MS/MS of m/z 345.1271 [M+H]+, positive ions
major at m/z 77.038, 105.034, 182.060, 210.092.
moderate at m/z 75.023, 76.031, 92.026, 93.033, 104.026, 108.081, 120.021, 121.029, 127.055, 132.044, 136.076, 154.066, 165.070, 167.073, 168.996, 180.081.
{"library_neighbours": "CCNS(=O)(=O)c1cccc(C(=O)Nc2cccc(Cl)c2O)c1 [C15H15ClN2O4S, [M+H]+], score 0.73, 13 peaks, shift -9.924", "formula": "C18H20N2O3S", "smiles": "CN(C)S(=O)(=O)c1cccc(C(=O)N2CCCc3ccccc32)c1", "instrument": "Bruker timsTOF Pro 2", "collision_energy": "60 eV", "ccs": "177.6"}
